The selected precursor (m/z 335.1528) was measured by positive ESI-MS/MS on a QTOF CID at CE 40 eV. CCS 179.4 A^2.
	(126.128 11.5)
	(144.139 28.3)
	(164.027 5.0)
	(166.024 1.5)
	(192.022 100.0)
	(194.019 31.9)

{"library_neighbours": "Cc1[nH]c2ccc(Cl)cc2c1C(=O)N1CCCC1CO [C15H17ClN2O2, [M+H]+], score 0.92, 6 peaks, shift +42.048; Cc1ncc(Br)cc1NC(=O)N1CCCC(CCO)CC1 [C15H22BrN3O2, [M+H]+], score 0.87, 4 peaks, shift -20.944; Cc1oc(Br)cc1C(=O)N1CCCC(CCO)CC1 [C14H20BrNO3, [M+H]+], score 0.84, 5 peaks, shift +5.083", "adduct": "[M+H]+", "formula": "C18H23ClN2O2", "precursor_ion": "C18H24ClN2O2+", "fragments": "192.022 C10H7ClNO+; 144.139 C8H18NO+; 126.128 C8H16N+", "smiles": "CCC1(CO)CCCN(C(=O)c2c(C)[nH]c3ccc(Cl)cc23)C1"}
